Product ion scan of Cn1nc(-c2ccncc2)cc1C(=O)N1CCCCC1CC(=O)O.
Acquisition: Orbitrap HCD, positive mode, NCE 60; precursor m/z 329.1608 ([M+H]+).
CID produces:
tall, over 30% at m/z 79.041, 159.079, 186.066, 204.076.
medium, 5 to 30% at m/z 84.080, 118.052, 160.087, 172.087, 173.095, 186.102, 203.092, 285.171.
